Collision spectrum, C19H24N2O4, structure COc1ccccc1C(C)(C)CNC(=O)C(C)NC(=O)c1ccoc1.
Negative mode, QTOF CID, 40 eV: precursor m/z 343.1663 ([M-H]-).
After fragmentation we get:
LARGE, 30-100%	146.098 [C10H12N-]
MEDIUM, 5-30%	94.030 [C5H4NO-]; 164.035 [C8H6NO3-]; 275.139 [C15H19N2O3-]; 67.019 [C4H3O-]; 136.040 [C7H6NO2-]; 108.046 [C6H6NO-]; 110.024 [C5H4NO2-]
SMALL, 0-5%	120.044 [C7H6NO-]; 164.041; 275.148; 149.012
